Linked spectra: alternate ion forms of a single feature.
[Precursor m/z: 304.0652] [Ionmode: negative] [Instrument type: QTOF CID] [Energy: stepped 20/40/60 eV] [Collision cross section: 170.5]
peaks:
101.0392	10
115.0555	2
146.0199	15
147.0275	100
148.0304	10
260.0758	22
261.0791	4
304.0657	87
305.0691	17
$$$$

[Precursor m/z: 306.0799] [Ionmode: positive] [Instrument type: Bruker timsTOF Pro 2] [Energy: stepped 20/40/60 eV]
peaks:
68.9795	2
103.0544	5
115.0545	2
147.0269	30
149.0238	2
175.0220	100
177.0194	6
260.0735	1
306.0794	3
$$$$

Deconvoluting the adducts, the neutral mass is 305.0725 from 304.0652 as [M-H]-, 305.0726 from 306.0799 as [M+H]+.
1. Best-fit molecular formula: C15H15NO4S
2. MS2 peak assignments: from the [M+H]+ precursor, 175.0220 C10H7OS+; 147.0269 C9H7S+
3. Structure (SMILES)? Cc1c(C(=O)N2CCOC(C(=O)O)C2)sc2ccccc12
